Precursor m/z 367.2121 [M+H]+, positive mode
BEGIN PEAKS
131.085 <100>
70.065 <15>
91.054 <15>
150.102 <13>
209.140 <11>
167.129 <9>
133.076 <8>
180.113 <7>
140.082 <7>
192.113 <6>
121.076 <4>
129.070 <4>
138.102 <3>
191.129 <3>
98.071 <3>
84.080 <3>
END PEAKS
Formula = C21H26N4O2
Rdbe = 11
Smiles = CC(=O)Nc1cn[nH]c1C1CCCN(C(=O)C2CCCc3ccccc32)C1
Instrument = Orbitrap ID-X
Collision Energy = 60% (normalized)
